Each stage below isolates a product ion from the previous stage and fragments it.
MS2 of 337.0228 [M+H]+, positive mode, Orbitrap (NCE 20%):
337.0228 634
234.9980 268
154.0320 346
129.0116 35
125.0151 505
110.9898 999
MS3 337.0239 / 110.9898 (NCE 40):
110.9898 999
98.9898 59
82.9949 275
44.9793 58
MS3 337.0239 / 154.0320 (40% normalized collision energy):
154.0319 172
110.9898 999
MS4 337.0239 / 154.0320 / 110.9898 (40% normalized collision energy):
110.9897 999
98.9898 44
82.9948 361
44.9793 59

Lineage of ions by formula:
C15H14ClN2OS2+, minus C10H11ClN2S gives C5H3OS+
C15H14ClN2OS2+, minus C8H6ClNS gives C7H8NOS+, minus C2H5N gives C5H3OS+
Which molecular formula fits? C15H13ClN2OS2. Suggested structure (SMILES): O=C(c1cccs1)N1CCN=C1SCc1ccccc1Cl.
